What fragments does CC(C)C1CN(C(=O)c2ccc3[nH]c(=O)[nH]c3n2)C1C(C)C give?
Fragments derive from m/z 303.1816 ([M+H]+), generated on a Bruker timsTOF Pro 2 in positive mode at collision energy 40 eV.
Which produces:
134.0354: 100
162.0302: 78
152.0460: 9
69.0706: 3
107.0243: 3
106.0406: 3
